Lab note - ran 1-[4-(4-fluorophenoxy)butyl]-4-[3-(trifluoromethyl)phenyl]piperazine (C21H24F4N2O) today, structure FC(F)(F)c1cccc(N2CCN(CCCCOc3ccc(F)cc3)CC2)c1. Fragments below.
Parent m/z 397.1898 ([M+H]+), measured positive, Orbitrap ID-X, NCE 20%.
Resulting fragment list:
125.0396 (4)
167.0867 (10)
285.1575 (2)
397.1898 (100)
